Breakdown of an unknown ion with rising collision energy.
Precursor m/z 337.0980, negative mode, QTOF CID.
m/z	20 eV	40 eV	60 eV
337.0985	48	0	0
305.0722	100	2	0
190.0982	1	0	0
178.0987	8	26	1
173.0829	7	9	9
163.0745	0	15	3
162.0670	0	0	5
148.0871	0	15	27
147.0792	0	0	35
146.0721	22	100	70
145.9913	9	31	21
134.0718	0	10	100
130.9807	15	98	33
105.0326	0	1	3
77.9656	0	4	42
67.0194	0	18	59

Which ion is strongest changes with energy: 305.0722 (C13H13N4O3S-) at the low end, 134.0718 (C7H8N3-) at the high end.
Adduct: [M-H]-
Fragments: 305.0722 C13H13N4O3S-; 178.0987 C9H12N3O-; 148.0871 C8H10N3-; 146.0721 C8H8N3-; 145.9913 C4H4NO3S-; 134.0718 C7H8N3-; 130.9807 C4H3O3S-; 77.9656 NO2S-
Formula: C14H18N4O4S
Smiles: COC1CC(c2nc(C3CC3)n[nH]2)N(S(=O)(=O)c2ccco2)C1
